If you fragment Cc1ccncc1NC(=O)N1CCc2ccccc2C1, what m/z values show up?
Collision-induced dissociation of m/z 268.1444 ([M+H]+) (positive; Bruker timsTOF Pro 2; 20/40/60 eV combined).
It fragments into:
80.050 48
107.061 198
134.097 166
135.056 999
268.145 89
Collision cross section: 167.1
